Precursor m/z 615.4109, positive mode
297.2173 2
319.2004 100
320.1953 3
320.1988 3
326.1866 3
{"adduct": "[2M+Na]+", "formula": "C16H28N2O3", "precursor_ion": "C32H56N4NaO6+", "fragments": "319.2004 C16H28N2NaO3+", "instrument": "Bruker timsTOF Pro 2", "collision_energy": "20 eV", "ccs": "262.0"}
